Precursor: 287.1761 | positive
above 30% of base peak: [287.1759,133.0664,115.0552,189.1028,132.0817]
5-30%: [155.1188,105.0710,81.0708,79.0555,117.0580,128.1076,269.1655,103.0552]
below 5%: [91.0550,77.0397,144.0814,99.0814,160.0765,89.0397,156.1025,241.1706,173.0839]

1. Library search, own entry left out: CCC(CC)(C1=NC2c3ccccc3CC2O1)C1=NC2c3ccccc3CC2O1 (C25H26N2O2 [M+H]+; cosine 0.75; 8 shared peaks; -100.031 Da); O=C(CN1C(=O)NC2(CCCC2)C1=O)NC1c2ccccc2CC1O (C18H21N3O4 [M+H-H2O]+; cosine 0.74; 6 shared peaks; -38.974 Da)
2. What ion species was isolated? [M+H-H2O]+
3. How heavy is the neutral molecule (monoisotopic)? 304.1787
4. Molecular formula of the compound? C17H24N2O3
5. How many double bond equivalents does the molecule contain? 7
6. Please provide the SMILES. CC(C)CCC(=O)NCC(=O)NC1c2ccccc2CC1O
7. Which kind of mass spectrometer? Bruker timsTOF Pro 2
8. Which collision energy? 20/40/60 eV combined
9. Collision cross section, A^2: 171.1
